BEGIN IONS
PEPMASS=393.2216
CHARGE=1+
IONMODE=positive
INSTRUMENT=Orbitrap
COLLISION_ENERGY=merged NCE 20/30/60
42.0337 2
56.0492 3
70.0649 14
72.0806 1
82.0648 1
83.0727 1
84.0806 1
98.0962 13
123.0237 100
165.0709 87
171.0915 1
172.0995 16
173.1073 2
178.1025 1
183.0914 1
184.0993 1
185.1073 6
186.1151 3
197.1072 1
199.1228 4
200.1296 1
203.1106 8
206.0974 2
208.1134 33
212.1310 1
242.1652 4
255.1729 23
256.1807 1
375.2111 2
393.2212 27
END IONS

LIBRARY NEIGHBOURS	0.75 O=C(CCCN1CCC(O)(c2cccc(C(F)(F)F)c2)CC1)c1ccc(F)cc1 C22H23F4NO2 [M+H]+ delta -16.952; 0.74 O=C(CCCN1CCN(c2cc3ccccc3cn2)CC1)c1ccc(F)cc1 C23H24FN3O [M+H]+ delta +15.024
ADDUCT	[M]+
FORMULA	C24H28FN3O
PRECURSOR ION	C24H28FN3O+
GROUPS	ketone; tertiary amine; aniline nitrogen; benzene ring; piperidine; aryl fluoride
SMILES	CN1CCN2c3c(cccc31)C1CN(CCCC(=O)c3ccc(F)cc3)CCC12
NAME	lumateperone
